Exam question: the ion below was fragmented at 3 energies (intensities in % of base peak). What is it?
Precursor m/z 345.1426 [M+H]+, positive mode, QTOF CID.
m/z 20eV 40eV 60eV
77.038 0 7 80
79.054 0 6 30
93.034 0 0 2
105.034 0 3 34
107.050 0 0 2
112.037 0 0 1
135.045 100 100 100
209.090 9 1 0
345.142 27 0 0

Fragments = 135.045 C8H7O2+, 105.034 C7H5O+, 79.054 C6H7+, 77.038 C6H5+
Formula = C16H19F3N2O3
Smiles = CCN(Cc1cccc2c1OCO2)C1CCN(CC(F)(F)F)C1=O
Name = 3-{[(1,3-dioxaindan-4-yl)methyl](ethyl)amino}-1-(2,2,2-trifluoroethyl)pyrrolidin-2-one
